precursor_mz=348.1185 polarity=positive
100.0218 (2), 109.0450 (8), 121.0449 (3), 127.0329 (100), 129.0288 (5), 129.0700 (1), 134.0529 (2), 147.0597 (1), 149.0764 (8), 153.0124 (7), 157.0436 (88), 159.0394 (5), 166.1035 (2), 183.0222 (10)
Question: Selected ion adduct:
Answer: [M+H]+
Question: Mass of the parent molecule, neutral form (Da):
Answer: 347.1104
Question: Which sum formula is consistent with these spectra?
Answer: C17H18FN3O2S
Question: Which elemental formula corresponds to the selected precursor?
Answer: C17H19FN3O2S+
Question: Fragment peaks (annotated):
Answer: 183.0222 C7H7N2O2S+, 149.0764 C10H10F+, 127.0329 C5H7N2S+, 109.0450 C7H6F+
Question: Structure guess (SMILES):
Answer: O=C(NCC1(c2cccc(F)c2)CC1)Nc1nc2c(s1)COCC2
Question: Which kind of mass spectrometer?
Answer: Bruker timsTOF Pro 2
Question: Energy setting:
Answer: 40 eV
Question: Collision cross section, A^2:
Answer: 178.8
